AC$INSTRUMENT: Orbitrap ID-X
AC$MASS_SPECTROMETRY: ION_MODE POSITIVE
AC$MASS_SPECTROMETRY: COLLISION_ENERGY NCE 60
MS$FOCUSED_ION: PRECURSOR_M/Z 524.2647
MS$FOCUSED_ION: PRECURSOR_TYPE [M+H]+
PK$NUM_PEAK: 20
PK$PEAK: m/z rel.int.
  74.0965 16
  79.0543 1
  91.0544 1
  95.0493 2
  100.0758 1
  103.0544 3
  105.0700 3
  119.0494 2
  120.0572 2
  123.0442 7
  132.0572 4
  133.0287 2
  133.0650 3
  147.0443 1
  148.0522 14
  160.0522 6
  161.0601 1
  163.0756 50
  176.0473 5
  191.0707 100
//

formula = C30H37NO7
smiles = CCN(CC)C(=O)CC(C)(C(=O)C=Cc1ccc(OC)c(OC)c1)C(=O)C=Cc1ccc(OC)c(OC)c1
name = TML-6
